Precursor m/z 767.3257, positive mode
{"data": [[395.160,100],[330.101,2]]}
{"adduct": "[2M+Na]+", "formula": "C20H24N2O5", "instrument": "Bruker timsTOF Pro 2", "collision_energy": "20/40/60 eV combined", "ccs": "288.1"}
